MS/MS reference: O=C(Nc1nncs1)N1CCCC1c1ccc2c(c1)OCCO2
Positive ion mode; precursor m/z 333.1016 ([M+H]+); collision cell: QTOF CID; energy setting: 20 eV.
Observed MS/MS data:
DOMINANT, over 30%:
163.0395 189.0915 206.1181 232.0975
INTERMEDIATE, 5 to 30%:
70.0651 102.0121 127.9918 333.1018
MINOR, up to 5%:
197.0499
CCS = 171.7
